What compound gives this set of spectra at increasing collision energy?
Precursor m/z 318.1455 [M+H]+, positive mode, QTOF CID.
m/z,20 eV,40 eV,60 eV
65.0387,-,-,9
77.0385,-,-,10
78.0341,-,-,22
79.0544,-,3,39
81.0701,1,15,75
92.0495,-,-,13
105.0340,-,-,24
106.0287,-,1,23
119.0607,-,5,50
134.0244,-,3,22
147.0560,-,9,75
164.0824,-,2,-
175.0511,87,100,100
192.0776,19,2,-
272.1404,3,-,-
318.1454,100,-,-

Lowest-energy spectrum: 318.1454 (C16H20N3O4+) on top. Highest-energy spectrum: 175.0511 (C9H7N2O2+) on top.
{"fragments": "192.0776 C9H10N3O2+; 175.0511 C9H7N2O2+; 147.0560 C8H7N2O+; 119.0607 C7H7N2+; 105.0340 C7H5O+; 92.0495 C6H6N+; 81.0701 C6H9+; 79.0544 C6H7+", "formula": "C16H19N3O4", "smiles": "o1cccc1-c1nn(C)cc1C(=O)NC1CCC(C(=O)O)CC1", "name": "4-[3-(furan-2-yl)-1-methyl-1H-pyrazole-4-amido]cyclohexane-1-carboxylic acid"}
